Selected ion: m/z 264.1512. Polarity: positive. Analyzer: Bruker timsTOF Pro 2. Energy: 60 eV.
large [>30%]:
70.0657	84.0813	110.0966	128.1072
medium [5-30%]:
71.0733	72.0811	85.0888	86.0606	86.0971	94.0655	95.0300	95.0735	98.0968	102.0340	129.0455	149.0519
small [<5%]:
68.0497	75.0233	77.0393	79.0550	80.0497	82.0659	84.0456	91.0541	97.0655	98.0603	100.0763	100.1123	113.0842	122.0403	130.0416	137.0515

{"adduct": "[M+H]+", "neutral_mass": "263.1434", "formula": "C14H18FN3O", "rdbe": "7", "smiles": "CC1CN(Cc2nc3c(F)cccc3[nH]2)CC(C)O1"}
